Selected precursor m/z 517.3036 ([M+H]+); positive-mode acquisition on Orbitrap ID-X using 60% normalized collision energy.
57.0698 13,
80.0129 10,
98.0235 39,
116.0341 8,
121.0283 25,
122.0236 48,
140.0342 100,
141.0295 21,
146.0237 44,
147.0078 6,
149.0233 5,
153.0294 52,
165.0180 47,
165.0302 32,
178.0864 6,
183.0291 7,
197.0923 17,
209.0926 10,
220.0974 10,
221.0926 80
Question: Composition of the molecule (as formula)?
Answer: C27H40N4O6
Question: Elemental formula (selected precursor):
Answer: C27H41N4O6+
Question: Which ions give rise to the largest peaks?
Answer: 221.0926 C11H13N2O3+, 122.0236 C6H4NO2+, 98.0235 C4H4NO2+
Question: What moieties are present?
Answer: imide, urea
Question: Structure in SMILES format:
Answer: CCCCN1C(=O)C(=CC=CC2C(=O)N(CCCC)C(=O)N(CCCC)C2=O)C(=O)N(CCCC)C1=O
Question: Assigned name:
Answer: DiBAC4(3)
